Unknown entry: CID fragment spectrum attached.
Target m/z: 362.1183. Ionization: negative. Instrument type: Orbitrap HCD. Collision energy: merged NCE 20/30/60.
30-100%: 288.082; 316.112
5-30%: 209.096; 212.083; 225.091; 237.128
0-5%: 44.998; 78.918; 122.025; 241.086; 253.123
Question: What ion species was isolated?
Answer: [M+HCOO]-
Question: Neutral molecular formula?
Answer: C16H19N3O2S
Question: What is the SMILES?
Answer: c1cc(S(C)(=O)=O)ccc1Nc1cc(C2CCC2)nc(C)n1
